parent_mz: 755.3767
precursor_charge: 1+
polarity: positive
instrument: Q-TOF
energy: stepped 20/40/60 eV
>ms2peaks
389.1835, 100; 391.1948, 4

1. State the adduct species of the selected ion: [2M+Na]+
2. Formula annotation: C22H26N2O3
